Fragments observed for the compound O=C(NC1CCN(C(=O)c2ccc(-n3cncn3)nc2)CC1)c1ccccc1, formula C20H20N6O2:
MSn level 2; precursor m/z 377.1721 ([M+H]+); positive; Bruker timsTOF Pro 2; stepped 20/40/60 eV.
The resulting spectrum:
377.173	100	C20H21N6O2+
105.034	54	C7H5O+
146.036	45
173.047	12	C8H5N4O+
77.039	10	C6H5+
118.040	8
91.030	7	C5H3N2+
205.134	5	C12H17N2O+
256.121	3	C13H14N5O+
84.081	3	C5H10N+
148.051	2
